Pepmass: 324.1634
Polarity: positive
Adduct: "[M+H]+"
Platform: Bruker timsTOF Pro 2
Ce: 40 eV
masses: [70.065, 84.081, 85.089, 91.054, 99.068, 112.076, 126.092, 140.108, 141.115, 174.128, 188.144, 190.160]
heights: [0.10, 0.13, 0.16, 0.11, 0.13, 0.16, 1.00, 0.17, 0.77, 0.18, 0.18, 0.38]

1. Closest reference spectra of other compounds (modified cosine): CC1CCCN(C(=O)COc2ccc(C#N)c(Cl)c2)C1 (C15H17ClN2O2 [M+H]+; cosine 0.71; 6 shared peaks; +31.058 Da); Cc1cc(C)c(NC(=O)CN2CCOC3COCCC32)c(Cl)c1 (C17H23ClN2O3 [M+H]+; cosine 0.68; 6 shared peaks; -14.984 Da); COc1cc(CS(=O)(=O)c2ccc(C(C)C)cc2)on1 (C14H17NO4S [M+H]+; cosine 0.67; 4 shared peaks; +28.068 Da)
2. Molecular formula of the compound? C17H25NO3S
3. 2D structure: CC(C(=O)N1CCC(CCc2ccccc2)CC1)S(C)(=O)=O
